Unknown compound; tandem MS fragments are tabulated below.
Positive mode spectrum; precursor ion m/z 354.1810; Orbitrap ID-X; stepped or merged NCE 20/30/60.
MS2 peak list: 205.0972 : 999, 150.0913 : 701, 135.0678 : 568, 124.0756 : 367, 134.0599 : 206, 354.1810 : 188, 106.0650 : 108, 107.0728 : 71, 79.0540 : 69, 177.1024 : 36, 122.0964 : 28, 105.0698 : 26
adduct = [M+H]+
neutral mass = 353.1739
precursor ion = C20H24N3O3+
formula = C20H23N3O3
rdbe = 11
groups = amide; lactam; methoxy; benzene ring; pyridine
smiles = COc1ccc(C)cc1N1CC(C(=O)NCc2cccc(C)n2)CC1=O
